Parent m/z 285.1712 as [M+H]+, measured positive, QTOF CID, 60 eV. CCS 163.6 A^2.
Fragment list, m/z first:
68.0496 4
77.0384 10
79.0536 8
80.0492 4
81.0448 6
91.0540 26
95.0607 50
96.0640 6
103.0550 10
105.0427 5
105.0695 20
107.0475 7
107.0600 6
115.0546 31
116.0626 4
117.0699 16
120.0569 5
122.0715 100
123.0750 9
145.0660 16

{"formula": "C16H20N4O", "smiles": "NCc1cccc(CCC(=O)N2CCc3[nH]ncc3C2)c1"}
